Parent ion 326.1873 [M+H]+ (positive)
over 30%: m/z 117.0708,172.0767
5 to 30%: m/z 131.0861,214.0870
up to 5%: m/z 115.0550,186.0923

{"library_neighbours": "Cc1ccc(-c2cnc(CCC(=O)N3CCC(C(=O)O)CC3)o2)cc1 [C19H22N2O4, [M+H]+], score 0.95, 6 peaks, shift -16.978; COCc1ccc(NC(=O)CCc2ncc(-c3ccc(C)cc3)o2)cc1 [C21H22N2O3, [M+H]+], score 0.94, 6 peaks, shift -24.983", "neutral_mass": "325.1790", "candidate_formulas": "C18H28ClNO2 (-2.6 ppm), C10H25FN7O2P (+2.7 ppm), C19H23N3O2 (+3.1 ppm), C16H27ClF3N (+5.0 ppm), C12H28FN5S2 (+9.2 ppm); 27 CHNOPSFCl formulas within 10 ppm", "formula": "C19H23N3O2", "fragments": "214.0870 C13H12NO2+; 186.0923 C12H12NO+; 172.0767 C11H10NO+", "smiles": "c1(CCC(=O)N(CCC#N)C(C)C)ncc(-c2ccc(C)cc2)o1", "instrument": "Bruker timsTOF Pro 2", "collision_energy": "40 eV", "ccs": "181.6"}
